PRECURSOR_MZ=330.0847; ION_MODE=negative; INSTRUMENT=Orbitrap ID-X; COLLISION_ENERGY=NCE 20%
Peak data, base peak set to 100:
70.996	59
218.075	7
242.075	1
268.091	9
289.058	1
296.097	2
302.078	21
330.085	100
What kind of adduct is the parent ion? [M-H]-. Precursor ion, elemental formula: C15H16N5S2-. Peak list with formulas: 218.075 C11H12N3S-. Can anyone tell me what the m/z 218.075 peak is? C11H12N3S-. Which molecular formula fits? C15H17N5S2. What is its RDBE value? 10. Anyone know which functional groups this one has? thiophene, pyrimidine. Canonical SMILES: Cc1nnsc1CNc1ncnc2sc3c(c12)CCC(C)C3.
